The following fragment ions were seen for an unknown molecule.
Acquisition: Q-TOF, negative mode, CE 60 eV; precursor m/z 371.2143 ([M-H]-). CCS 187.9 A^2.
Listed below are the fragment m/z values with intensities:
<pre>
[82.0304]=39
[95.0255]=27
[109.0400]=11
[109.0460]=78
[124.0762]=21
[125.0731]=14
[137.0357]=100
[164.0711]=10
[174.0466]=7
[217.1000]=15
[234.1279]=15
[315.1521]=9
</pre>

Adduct [M-H]- -> M = 371.2143 + 1.0073 = 372.2216 Da
Accurate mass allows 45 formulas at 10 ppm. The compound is C22H29FN2O2 (+0.7 ppm, 9 rings plus double bonds).
Major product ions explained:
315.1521 C18H20FN2O2-, loss of C4H8
164.0711 C9H10NO2-, loss of C13H18FN
137.0357 C6H5N2O2-, loss of C16H23F
124.0762 C7H10NO-, loss of C15H18FNO
109.0460 C7H6F-, loss of C15H22N2O2
109.0400 C5H5N2O-, loss of C17H23FO
82.0304 C4H4NO-, loss of C18H24FNO
For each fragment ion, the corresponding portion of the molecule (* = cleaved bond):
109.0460 *Cc1cccc(F)c1
Best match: O=C1CCC(NC(=O)C2(Cc3cccc(F)c3)CCCCC2)C2(CCC2)N1 [C22H29FN2O2]
Remember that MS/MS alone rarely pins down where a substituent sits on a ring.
